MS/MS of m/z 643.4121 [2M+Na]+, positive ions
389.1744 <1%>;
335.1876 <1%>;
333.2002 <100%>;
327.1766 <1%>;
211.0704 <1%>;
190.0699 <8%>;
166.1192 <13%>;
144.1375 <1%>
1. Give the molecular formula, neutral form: C14H26N6O2
2. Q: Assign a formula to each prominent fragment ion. 190.0699 C6H9N5NaO+
3. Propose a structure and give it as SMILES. CN(C)c1nnc(CNC(=O)N2CCCC2(C)CCCO)[nH]1
4. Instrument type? Bruker timsTOF Pro 2
5. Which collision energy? 20/40/60 eV combined
6. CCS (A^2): 245.6
